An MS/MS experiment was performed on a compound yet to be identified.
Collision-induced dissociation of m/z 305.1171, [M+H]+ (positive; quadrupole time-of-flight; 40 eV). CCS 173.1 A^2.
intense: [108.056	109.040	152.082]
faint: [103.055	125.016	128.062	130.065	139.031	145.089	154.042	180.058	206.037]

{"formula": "C15H17ClN4O", "smiles": "Cc1cc(C(=O)N2CCNC(c3cccc(Cl)c3)C2)[nH]n1"}
